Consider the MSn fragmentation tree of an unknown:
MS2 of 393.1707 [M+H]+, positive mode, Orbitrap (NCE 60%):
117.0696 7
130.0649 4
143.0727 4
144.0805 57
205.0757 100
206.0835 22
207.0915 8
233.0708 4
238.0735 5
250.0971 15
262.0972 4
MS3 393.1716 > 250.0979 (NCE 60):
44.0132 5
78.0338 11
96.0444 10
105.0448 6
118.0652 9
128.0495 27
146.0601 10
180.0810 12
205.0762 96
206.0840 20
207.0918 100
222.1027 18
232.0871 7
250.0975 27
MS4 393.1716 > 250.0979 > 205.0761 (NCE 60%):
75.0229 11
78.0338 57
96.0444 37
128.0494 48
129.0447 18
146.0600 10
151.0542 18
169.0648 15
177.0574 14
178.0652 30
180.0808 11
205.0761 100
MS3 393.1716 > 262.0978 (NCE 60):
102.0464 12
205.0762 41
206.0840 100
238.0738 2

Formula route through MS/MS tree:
C25H21N4O+ -(C10H9N)-> C15H12N3O+ -(CH3NO)-> C14H9N2+
C25H21N4O+ -(C9H9N)-> C16H12N3O+
formula	C25H20N4O
class	Organoheterocyclic compounds > Quinolines and derivatives > Quinoline carboxamides
smiles	C(CNC(=O)c1cc(-c2ccccn2)nc2ccccc12)c1c[nH]c2ccccc12
